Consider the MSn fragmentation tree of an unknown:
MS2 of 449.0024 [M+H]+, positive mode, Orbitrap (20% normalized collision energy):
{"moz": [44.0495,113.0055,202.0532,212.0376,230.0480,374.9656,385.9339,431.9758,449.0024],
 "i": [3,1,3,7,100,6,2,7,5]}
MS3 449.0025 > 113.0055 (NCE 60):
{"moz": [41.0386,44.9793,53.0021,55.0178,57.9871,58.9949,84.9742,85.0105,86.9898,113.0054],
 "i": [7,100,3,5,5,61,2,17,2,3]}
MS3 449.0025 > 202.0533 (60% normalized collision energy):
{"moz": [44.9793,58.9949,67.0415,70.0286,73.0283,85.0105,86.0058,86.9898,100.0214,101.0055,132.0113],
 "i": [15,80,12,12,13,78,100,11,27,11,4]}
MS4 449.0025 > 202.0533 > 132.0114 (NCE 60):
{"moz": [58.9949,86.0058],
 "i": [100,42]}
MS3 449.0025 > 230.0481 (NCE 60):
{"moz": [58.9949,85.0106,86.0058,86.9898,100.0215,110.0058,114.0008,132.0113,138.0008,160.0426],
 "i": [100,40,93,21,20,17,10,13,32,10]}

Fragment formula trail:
C15H18IN2O4S+ -(C10H13IN2O3)-> C5H5OS+
C15H18IN2O4S+ -(C7H6INO)-> C8H12NO3S+ -(C4H6O)-> C4H6NO2S+
C15H18IN2O4S+ -(C6H6IN)-> C9H12NO4S+
{"formula": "C15H17IN2O4S", "smiles": "c1(I)ccc(N2C(=O)CC(SCC(N)C(=O)OCC)C2=O)cc1", "name": "ethyl S-[1-(4-iodophenyl)-2,5-dioxopyrrolidin-3-yl]cysteinate"}
